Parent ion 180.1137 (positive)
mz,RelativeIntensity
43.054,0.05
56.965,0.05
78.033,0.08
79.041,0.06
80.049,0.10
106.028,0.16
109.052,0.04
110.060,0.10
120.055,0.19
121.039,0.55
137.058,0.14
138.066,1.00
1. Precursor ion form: [M+H]+
2. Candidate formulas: C9H13N3O (+3.1 ppm), C6H14FN3O2 (-3.2 ppm)
3. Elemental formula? C9H13N3O
4. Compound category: Pyridinecarboxylic acids and derivatives
5. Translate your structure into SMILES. CC(C)NNC(=O)c1ccncc1
6. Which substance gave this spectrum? iproniazid
7. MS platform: Orbitrap ID-X
8. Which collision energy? NCE 30
